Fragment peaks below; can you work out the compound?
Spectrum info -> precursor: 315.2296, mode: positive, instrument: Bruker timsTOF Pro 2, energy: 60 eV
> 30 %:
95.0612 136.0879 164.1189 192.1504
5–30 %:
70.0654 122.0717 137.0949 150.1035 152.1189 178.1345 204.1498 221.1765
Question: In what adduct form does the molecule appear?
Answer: [M+H]+
Question: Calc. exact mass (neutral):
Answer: 314.2219
Question: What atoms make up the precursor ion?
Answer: C17H27N6+
Question: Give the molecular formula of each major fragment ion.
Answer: 221.1765 C12H21N4+, 192.1504 C11H18N3+, 164.1189 C9H14N3+, 152.1189 C8H14N3+, 150.1035 C8H12N3+, 137.0949 C7H11N3+, 136.0879 C7H10N3+, 95.0612 C5H7N2+
Question: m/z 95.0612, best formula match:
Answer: C5H7N2+
Question: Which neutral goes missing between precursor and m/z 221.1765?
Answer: C5H6N2
Question: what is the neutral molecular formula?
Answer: C17H26N6
Question: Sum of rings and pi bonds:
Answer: 8
Question: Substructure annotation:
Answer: tertiary amine; piperidine; pyrazole
Question: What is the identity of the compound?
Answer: 1-[(3-methyl-1H-pyrazol-4-yl)methyl]-3-{5H,6H,7H,8H,9H-[1,2,4]triazolo[4,3-a]azepin-3-yl}piperidine
Question: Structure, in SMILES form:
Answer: Cc1n[nH]cc1CN1CCCC(c2nnc3n2CCCCC3)C1
